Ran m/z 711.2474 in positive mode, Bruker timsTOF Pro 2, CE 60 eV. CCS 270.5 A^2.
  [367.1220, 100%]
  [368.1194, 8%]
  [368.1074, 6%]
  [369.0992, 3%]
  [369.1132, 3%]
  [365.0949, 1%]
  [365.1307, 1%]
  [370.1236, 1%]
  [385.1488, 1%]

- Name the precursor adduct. [2M+Na]+
- What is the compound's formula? C17H20N4O2S
